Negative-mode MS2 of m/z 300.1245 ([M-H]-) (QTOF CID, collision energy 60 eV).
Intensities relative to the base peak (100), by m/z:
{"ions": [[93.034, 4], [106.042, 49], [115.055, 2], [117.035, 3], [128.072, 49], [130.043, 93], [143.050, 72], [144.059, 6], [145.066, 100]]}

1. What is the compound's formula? C17H19NO4
2. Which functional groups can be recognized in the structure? carboxylic acid, amide, benzene ring, pyrrolidine, furan
3. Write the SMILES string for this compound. CC(C(=O)N1CCC(C)(C(=O)O)C1)c1cc2ccccc2o1
